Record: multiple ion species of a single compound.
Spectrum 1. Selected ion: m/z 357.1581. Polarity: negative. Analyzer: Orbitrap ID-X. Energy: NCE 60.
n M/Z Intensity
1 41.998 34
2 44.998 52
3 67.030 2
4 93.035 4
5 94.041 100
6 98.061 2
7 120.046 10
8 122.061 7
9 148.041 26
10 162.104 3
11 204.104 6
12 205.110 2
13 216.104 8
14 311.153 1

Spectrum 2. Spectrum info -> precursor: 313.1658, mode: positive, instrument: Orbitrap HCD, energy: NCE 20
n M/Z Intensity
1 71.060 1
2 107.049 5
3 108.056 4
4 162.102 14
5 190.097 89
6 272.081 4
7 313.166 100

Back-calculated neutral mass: 312.1599 from 357.1581 as [M+HCOO]-, 312.1585 from 313.1658 as [M+H]+.
Q: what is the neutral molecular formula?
C17H20N4O2
Which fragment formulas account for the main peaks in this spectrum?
from the [M+HCOO]- precursor, 216.104 C13H14NO2-, 148.041 C8H6NO2-, 120.046 C7H6NO-, 94.041 C4H4N3-, 41.998 CNO-
Proposed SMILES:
O=C(NCc1cccc(O)c1)C1CCN(c2cnccn2)CC1
